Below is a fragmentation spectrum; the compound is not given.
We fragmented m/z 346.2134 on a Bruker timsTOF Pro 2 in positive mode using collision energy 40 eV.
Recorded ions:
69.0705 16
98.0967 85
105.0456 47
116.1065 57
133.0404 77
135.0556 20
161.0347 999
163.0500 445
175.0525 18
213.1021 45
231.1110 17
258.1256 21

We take [M+H]+, so the intact neutral weighs 346.2134 - 1.0073 = 345.2061 Da.
Accurate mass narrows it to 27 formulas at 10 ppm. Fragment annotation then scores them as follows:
C14H30F3N3OS -0.1 ppm, 91%
C12H27N9OS +0.6 ppm, 92%
C19H27N3O3 +2.6 ppm, 99%
C15H31F3NO2P +4.8 ppm, 98%
C14H28ClN7O +5.0 ppm, 89%
Since C19H27N3O3 explains more fragment intensity than any rival, it was chosen (+2.6 ppm, RDBE 8).
Fragment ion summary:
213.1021 C13H13N2O+, loss of C6H15NO2
163.0500 C8H7N2O2+, loss of C11H21NO
161.0347 C8H5N2O2+, loss of C11H23NO
133.0404 C7H5N2O+, loss of C12H23NO2
116.1065 C6H14NO+, loss of C13H14N2O2
105.0456 C6H5N2+, loss of C13H23NO3
98.0967 C6H12N+, loss of C13H16N2O3
Fragment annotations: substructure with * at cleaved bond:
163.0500 *C(=O)c1cccc2[nH]c(=O)n(*)c12
161.0347 *C(=O)c1cccc2[nH]c(=O)n(*)c12
133.0404 *c1cccc2[nH]c(=O)n(*)c12
116.1065 *N(C)CC1CC(O)C1
Correct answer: C1(CN(C)C(=O)c2cccc3[nH]c(=O)n(CC(C)(C)C)c23)CC(O)C1 with formula C19H27N3O3
